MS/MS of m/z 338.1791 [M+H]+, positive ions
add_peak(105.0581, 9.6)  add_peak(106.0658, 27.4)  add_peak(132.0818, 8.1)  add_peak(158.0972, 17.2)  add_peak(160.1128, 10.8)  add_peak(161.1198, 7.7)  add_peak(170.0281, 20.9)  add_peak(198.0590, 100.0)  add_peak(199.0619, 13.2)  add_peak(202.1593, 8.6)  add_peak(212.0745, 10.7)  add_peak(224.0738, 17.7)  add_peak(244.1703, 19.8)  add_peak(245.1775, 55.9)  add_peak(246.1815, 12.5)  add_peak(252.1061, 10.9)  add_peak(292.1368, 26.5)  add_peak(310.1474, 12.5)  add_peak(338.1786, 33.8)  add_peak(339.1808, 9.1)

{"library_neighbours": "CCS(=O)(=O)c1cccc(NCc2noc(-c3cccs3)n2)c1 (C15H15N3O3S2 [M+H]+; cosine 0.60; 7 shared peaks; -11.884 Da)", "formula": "C18H27NO3S", "fragments": "245.1775 C16H23NO+; 198.0590 C9H12NO2S+; 106.0658 C7H8N+", "rdbe": "6", "groups": "sulfone; aniline nitrogen; benzene ring; piperidine", "smiles": "CCS(=O)(=O)c1ccc(N2CCC(C3CCOCC3)CC2)cc1", "instrument": "Bruker timsTOF Pro 2", "collision_energy": "40 eV", "ccs": "192.0"}
